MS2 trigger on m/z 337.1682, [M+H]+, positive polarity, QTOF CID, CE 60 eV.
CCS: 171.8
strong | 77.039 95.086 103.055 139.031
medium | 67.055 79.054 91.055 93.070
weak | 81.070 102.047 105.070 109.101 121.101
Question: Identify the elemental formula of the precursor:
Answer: C18H26ClN2O2+
Question: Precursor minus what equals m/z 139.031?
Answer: C10H18N2O2
Question: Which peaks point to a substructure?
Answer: 91.055 = benzyl/tropylium, 77.039 = phenyl
Question: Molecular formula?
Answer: C18H25ClN2O2
Question: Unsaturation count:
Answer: 7
Question: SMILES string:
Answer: O=C(NCCc1cccc(Cl)c1)NC1CCCC12CCOCC2
Question: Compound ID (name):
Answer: 1-[2-(3-chlorophenyl)ethyl]-3-{8-oxaspiro[4.5]decan-1-yl}urea
